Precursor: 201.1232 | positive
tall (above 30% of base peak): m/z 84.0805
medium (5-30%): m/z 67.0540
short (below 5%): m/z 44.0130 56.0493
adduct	[M+H]+
candidate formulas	C9H16N2O3 (-0.8 ppm)
formula	C9H16N2O3
fragments	84.0805 C5H10N+; 67.0540 C5H7+
smiles	CCNC(=O)NC1(C(=O)O)CCCC1
instrument	Orbitrap ID-X
collision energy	NCE 60
